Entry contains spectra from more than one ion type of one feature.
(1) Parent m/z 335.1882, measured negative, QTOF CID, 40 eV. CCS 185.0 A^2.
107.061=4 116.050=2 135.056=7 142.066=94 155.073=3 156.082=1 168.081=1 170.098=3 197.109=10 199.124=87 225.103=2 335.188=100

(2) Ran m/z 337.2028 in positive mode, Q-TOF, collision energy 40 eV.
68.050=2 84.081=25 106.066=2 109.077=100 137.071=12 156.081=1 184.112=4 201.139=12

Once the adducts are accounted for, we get 336.1955 from 335.1882 as [M-H]-, 336.1955 from 337.2028 as [M+H]+.
- Molecular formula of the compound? C20H24N4O
- Annotated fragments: from the [M+H]+ precursor, 201.139 C13H17N2+; 184.112 C13H14N+; 137.071 C7H9N2O+; 109.077 C6H9N2+; 84.081 C5H10N+
- What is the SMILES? Cc1n[nH]c(C)c1CC(=O)N1CCC(c2c[nH]c3ccccc23)CC1
